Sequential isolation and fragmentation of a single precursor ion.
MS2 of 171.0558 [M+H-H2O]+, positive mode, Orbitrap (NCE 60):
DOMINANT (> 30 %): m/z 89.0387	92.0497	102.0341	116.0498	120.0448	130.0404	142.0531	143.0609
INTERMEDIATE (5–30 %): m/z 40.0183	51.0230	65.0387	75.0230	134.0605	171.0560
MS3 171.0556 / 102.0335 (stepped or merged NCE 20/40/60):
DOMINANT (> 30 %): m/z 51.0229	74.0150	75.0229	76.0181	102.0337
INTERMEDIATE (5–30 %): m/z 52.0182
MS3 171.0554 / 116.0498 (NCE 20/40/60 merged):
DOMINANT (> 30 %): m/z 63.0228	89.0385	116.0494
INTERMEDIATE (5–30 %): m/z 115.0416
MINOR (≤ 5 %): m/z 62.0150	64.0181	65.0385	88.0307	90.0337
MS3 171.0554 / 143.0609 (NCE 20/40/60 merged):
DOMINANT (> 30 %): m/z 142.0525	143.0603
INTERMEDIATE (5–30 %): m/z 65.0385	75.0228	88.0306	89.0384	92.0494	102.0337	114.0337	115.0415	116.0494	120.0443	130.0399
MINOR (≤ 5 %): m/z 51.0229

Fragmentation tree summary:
C10H7N2O+, minus C2HNO gives C8H6N+
C10H7N2O+, minus CO gives C9H7N2+
FORMULA	C10H8N2O2
NAME	2-(1H-imidazol-2-yl)benzoic acid
SMILES	O=C(O)c1ccccc1-c1ncc[nH]1
